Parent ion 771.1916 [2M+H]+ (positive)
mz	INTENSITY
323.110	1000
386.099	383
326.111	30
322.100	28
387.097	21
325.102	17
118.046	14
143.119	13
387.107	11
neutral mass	385.0919
formula	C19H19N3O2S2
fragments	386.099 C19H20N3O2S2+
groups	amide, benzene ring
smiles	Cc1ccc(-c2nnc(NC(=O)c3cccc(CS(C)=O)c3)s2)c(C)c1
instrument	Bruker timsTOF Pro 2
collision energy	40 eV
ccs	275.8
